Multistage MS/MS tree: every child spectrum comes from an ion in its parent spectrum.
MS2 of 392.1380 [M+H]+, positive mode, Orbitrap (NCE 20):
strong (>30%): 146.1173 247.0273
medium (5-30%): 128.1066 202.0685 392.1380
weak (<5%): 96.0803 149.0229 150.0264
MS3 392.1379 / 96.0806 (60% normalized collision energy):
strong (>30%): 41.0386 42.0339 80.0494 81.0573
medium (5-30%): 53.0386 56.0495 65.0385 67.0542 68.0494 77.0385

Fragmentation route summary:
C19H23ClN3O4+, minus C13H13ClN2O4 gives C6H10N+
Q: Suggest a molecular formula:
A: C19H22ClN3O4
Q: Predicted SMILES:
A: COCC1(O)CCN(C(=O)Nc2ccnc(Oc3ccccc3Cl)c2)CC1
